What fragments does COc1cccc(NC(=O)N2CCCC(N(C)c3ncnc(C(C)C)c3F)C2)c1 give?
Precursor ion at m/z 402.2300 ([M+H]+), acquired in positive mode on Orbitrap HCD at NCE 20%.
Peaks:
m/z (Th)  Abundance
84.0806  270
170.1087  340
233.1283  98
253.1822  866
279.1617  311
402.2297  999
